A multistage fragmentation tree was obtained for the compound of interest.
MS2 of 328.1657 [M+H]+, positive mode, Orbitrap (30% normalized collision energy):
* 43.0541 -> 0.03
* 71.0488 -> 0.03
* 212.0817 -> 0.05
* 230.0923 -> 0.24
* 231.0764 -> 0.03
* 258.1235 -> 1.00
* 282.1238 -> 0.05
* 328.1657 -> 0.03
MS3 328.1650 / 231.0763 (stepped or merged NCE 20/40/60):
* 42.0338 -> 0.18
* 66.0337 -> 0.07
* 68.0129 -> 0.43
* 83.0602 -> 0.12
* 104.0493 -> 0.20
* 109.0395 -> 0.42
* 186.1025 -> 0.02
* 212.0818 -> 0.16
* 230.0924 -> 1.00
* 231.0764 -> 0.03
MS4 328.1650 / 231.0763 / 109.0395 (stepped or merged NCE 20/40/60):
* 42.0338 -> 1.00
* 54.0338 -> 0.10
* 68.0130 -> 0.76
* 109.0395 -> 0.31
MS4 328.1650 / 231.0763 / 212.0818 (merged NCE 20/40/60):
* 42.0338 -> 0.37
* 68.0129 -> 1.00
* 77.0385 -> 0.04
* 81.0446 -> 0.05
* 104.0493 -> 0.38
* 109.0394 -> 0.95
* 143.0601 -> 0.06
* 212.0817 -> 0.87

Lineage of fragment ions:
C18H22N3O3+, minus C6H11N gives C12H11N2O3+
{"formula": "C18H21N3O3", "smiles": "C(C)(C)C(=O)Nc1nc(-c2ccccc2)nc(C)c1C(=O)OCC"}
